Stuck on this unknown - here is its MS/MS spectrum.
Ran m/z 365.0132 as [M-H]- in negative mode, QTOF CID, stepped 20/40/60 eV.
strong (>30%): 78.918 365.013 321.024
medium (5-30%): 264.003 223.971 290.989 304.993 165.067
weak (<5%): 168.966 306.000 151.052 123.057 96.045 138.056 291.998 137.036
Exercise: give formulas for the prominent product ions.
321.024 C14H14BrN2O2-; 223.971 C9H7BrNO-; 78.918 Br-
Losses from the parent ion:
CO2 (carbon dioxide) to 321.024
Which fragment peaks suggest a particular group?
78.918 = bromide
What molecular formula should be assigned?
C15H15BrN2O4
From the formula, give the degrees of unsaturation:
9
Which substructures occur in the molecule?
carboxylic acid, amide, benzene ring, aryl bromide
What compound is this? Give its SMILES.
o1nc(C)c(C(=O)N(CC(=O)O)Cc2cccc(Br)c2)c1C
